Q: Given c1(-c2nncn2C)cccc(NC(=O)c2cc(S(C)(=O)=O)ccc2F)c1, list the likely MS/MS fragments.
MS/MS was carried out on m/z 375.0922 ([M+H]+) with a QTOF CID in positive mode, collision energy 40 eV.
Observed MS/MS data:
       mz    Height     label
  123.024       100   C7H4FO+
  158.071         6   C9H8N3+
  173.082         8   C9H9N4+
  174.067         3
  199.061         6 C10H7N4O+
  201.078         5 C10H9N4O+
  247.098         4 C15H11N4+
  267.105        22 C15H12FN4+
  279.105         3 C16H12FN4+
  295.099        35 C16H12FN4O+
  296.107        44
  375.092        80 C17H16FN4O3S+
Ion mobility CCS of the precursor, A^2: 187.8
